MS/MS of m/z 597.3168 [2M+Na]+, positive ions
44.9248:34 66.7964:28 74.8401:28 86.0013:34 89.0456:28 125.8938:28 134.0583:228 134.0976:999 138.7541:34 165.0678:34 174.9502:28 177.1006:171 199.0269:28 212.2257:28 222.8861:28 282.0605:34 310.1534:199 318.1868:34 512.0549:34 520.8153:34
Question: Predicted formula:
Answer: C16H21N3O2
Question: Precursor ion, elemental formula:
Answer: C32H42N6NaO4+
Question: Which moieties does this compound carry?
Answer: amide, pyridine
Question: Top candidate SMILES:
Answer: C(=O)(NC(c1ccccn1)C(C)C)c1cc(C(C)C)on1
Question: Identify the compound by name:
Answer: N-[2-methyl-1-(pyridin-2-yl)propyl]-5-(propan-2-yl)-1,2-oxazole-3-carboxamide
Question: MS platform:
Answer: Bruker timsTOF Pro 2
Question: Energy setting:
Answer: 60 eV
Question: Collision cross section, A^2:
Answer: 261.7
